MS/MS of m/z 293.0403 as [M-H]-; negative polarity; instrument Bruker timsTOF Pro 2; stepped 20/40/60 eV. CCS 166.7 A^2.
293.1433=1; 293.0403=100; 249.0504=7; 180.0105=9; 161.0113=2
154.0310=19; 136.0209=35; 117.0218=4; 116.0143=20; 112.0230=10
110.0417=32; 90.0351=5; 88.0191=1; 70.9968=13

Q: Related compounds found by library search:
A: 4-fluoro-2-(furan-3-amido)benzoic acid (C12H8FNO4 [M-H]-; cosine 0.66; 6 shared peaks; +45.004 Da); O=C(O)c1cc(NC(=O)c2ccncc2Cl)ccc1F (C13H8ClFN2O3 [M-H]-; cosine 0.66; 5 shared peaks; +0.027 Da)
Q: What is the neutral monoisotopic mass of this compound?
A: 294.0474
Q: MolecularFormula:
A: C13H11FN2O3S
Q: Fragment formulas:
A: 136.0209 C7H3FNO-; 116.0143 C7H2NO-; 110.0417 C6H5FN-
Q: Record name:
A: 2-fluoro-4-[2-(2-methyl-1,3-thiazol-4-yl)acetamido]benzoic acid
Q: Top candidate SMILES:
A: N(C(=O)Cc1csc(C)n1)c1ccc(C(=O)O)c(F)c1
